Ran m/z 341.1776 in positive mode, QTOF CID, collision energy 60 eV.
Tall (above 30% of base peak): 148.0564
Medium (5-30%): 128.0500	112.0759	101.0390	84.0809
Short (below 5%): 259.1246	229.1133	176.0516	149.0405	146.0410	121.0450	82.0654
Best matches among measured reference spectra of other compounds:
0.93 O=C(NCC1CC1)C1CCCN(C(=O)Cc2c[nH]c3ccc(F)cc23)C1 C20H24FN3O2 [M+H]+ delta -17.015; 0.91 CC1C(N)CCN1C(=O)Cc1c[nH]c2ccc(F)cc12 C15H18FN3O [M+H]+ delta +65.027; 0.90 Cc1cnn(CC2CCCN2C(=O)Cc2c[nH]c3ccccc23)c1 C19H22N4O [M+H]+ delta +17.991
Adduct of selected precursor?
[M+H]+
What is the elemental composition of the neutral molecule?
C19H21FN4O
Equivalents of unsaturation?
11
Proposed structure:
Cc1cnn(CC2CCCN2C(=O)Cc2c[nH]c3cc(F)ccc23)c1
